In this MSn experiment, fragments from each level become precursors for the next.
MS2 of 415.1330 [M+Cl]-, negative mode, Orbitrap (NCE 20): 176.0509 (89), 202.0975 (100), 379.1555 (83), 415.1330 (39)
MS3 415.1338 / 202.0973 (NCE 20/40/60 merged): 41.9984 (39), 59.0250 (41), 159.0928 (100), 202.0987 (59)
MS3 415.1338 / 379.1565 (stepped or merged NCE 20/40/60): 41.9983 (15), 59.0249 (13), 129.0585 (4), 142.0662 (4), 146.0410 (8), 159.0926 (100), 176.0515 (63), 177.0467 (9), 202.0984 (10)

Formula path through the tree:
C21H21ClFN4O2-, minus C10H9ClFNO gives C11H12N3O-
C21H21ClFN4O2-, minus ClH gives C21H20FN4O2-
Which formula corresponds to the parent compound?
C21H21FN4O2
Can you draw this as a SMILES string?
O=C(NCCc1c[nH]c2ccccc12)NC1CC(=O)N(c2ccc(F)cc2)C1
